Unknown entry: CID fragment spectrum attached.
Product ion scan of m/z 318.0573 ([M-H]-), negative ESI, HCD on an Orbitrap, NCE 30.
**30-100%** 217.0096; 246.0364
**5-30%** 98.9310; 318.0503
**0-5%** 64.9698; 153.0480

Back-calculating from [M-H]-, 318.0573 + 1.0073 yields a neutral mass of 319.0646 Da.
Tolerance 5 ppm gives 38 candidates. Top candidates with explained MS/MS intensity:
C13H18ClNO4S +0.2 ppm, 100%
C12H18NO5PS +0.8 ppm, 94%
C8H15F2N3O6S -1.2 ppm, 94%
C8H19Cl2N5O2S +2.9 ppm, 98%
C7H19ClN5O3PS +3.5 ppm, 100%
Coverage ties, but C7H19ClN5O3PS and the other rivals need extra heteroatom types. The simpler C13H18ClNO4S is right (+0.2 ppm; RDBE 5).
The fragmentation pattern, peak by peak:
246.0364 C10H13ClNO2S-, loss of C3H4O2
217.0096 C9H10ClO2S-, loss of C4H7NO2
153.0480 C9H10Cl-, loss of C4H7NO4S
64.9698 HO2S-, loss of C13H16ClNO2
Final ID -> CC(C)c1ccc(Cl)c(S(=O)(=O)N(C)C(C)C(=O)O)c1 | C13H18ClNO4S
